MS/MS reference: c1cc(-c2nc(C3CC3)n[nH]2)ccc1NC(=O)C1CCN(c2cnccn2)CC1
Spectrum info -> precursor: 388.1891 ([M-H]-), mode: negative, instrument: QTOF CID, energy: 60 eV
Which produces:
94.042 (18) 104.051 (11) 117.045 (93) 129.046 (22) 131.048 (47) 143.062 (15) 144.081 (6) 156.070 (10) 172.087 (8) 198.091 (100) 199.099 (94) 225.079 (37)
CCS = 210.2
